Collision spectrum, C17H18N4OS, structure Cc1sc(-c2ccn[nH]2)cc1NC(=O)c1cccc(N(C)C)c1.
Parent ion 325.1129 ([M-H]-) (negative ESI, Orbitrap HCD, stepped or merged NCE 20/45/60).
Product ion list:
325.113 999
204.023 133
307.101 99
291.070 84
176.017 28
292.078 25
41.998 24
